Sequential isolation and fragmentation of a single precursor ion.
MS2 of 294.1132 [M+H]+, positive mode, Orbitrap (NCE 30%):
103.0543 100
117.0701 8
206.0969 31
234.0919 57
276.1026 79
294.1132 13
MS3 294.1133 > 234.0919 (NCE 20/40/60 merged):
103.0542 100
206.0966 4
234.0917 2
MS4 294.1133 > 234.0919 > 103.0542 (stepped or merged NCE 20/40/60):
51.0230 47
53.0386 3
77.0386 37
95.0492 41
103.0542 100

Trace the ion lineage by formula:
C18H16NO3+ -(C2H4O2)-> C16H12NO+
So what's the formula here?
C18H15NO3
SMILES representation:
O=C(O)CCc1nc(-c2ccccc2)c(-c2ccccc2)o1
Record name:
oxaprozin
